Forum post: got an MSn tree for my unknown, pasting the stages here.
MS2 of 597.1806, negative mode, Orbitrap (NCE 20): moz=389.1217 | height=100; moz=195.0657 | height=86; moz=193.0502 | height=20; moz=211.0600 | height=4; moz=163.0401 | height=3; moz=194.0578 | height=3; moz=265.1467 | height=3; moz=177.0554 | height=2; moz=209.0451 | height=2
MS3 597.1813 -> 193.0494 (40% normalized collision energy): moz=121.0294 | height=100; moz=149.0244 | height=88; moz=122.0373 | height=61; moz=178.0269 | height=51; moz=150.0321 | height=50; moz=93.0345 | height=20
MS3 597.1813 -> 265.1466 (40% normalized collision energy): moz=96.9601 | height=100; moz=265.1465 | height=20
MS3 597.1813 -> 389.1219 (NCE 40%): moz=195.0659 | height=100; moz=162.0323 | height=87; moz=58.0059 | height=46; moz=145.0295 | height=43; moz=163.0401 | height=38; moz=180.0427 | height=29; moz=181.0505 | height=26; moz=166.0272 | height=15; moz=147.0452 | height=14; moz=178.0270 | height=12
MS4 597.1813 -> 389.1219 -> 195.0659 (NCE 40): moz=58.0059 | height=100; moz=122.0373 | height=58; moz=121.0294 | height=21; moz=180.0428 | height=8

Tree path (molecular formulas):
C27H33O15- -(C17H24O11)-> C10H9O4-
C27H33O15- -(C7H12O7)-> C20H21O8- -(C10H10O4)-> C10H11O4-
ADDUCT: [M+HCOO]-
FORMULA: C26H32O13
NP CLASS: Shikimates and Phenylpropanoids > Lignans > Furofuranoid lignans
SMILES: O(C)c1cc(C2OCC3(O)C(c4ccc(O)c(OC)c4)OCC23O)ccc1OC1OC(CO)C(O)C(O)C1O
NAME: Prinsepiol-4-O-Beta-D-Glucopyranoside
MAIN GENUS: Valeriana
